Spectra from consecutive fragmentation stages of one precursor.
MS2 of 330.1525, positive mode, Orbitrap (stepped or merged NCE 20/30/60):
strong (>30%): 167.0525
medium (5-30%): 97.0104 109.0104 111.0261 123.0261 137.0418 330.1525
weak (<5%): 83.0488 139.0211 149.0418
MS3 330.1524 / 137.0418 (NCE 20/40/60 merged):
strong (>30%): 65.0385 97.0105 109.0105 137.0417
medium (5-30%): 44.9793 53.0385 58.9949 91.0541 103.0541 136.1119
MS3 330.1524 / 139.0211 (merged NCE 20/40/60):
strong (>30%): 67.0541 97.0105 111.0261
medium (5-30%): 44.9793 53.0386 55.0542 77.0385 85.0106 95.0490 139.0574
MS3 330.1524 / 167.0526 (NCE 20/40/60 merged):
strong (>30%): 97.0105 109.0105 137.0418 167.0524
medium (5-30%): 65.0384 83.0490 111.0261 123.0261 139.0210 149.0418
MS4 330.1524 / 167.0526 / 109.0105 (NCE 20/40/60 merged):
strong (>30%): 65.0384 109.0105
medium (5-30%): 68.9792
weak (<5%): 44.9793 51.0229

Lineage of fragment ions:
C19H24NO2S+, minus C11H15NO2 gives C8H9S+
C19H24NO2S+, minus C12H17NO gives C7H7OS+
C19H24NO2S+, minus C10H13NO gives C9H11OS+, minus C3H6O gives C6H5S+
ADDUCT: [M+H]+
FORMULA: C19H23NO2S
SMILES: Cc1cc(C)c(NC(=O)C2(c3cccs3)CCOCC2)c(C)c1
